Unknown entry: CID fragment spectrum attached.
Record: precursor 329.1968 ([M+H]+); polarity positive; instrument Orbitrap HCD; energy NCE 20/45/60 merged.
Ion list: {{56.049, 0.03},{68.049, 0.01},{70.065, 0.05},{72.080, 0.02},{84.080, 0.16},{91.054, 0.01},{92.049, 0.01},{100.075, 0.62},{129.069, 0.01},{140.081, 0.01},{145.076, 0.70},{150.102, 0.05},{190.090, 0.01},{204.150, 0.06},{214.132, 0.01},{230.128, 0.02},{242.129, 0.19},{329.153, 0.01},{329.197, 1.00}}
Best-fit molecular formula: C18H24N4O2
What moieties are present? amide; tertiary amine; benzene ring; morpholine; pyrrolidine; imidazole
Which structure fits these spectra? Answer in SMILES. O=C(Cn1c(CN2CCOCC2)nc2ccccc21)N1CCCC1
